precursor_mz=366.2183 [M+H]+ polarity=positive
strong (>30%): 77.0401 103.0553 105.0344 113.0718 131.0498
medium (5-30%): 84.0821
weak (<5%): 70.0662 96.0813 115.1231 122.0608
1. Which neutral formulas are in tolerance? C22H27N3O2 (+1.9 ppm), C14H28F5N3O2 (+2.3 ppm), C15H32FN5S2 (+7.4 ppm), C16H32ClN3O4 (+7.9 ppm); 35 CHNOPSFCl formulas within 10 ppm
2. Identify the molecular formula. C22H27N3O2
3. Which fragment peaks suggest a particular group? 105.0344 = benzoyl, 84.0821 = tetrahydropyridinium (piperidine type), 77.0401 = phenyl
4. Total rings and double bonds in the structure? 11
5. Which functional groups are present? amide, secondary amine, benzene ring, piperidine
6. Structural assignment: CNC1CCN(C(=O)CC(NC(=O)c2ccccc2)c2ccccc2)CC1
7. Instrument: Bruker timsTOF Pro 2
8. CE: 60 eV
9. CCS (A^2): 191.3
